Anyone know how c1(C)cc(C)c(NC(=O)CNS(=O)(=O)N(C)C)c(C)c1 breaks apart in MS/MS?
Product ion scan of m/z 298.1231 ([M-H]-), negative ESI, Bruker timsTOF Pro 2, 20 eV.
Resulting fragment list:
63.962 / 2; 64.971 / 12; 91.981 / 23; 253.066 / 100; 298.123 / 6
